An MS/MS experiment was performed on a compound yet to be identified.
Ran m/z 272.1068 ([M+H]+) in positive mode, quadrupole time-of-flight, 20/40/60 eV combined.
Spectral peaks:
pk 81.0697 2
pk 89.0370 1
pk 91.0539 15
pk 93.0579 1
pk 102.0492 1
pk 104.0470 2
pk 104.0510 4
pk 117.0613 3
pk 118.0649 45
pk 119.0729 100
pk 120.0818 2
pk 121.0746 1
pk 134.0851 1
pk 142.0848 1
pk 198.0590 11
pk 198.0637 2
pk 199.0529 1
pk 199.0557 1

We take [M+H]+, so the intact neutral weighs 272.1068 - 1.0073 = 271.0995 Da.
The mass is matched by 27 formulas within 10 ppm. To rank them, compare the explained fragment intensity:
C11H17N3O3S +1.7 ppm, 99%
C9H11F2N7O +0.8 ppm, 97%
C6H12F3N7O2 -3.4 ppm, 97%
C12H10FN7 +5.0 ppm, 97%
Since C11H17N3O3S explains more fragment intensity than any rival, it was chosen (+1.7 ppm, RDBE 5).
Fragment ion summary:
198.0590 C9H12NO2S+, loss of C2H6N2O
119.0729 C8H9N+, loss of C3H9N2O3S
118.0649 C8H8N+, loss of C3H10N2O3S
91.0539 C7H7+, loss of C4H11N3O3S; benzyl/tropylium
Output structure CNC(=O)NC(C)c1ccccc1NS(C)(=O)=O, formula C11H17N3O3S.
